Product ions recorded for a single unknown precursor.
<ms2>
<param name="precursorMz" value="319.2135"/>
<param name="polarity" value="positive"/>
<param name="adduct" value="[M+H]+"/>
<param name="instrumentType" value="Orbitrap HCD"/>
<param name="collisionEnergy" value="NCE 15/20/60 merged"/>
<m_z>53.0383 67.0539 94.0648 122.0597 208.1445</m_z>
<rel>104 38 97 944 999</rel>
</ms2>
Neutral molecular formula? C17H26N4O2. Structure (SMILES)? COc1ccc(CN2CCN(C(=O)NC3CCCC3)CC2)cn1. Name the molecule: N-CYCLOPENTYL-4-[(6-METHOXYPYRIDIN-3-YL)METHYL]PIPERAZINE-1-CARBOXAMIDE.
